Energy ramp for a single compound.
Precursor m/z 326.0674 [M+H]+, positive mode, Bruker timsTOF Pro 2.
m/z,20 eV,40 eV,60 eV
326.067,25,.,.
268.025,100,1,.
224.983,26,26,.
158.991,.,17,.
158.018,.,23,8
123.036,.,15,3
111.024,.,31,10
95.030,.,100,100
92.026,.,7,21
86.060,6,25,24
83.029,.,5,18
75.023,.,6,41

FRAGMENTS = 268.025 C9H9F3NO3S+, 224.983 C7H4F3O3S+, 123.036 C3H9NO2S+, 92.026 C6H4O+, 86.060 C4H8NO+, 75.023 C6H3+
FORMULA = C12H14F3NO4S
SMILES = CC1COCCN1S(=O)(=O)c1ccccc1OC(F)(F)F
